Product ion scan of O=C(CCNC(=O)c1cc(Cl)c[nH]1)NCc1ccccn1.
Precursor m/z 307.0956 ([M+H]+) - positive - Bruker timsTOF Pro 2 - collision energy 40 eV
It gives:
0-5%: m/z 99.9945 [C4H3ClN+] 107.0604 [C6H7N2+] 114.0105 121.0765 [C7H9N2+] 151.0869 [C8H11N2O+] 162.1030 [C9H12N3+]
5-30%: m/z 133.0766 [C8H9N2+] 145.0764 [C9H9N2+] 157.0169 [C6H6ClN2O+] 163.0872 [C9H11N2O+]
30-100%: m/z 92.0496 [C6H6N+] 109.0762 [C6H9N2+] 127.9902 [C5H3ClNO+]
Collision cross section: 170.9
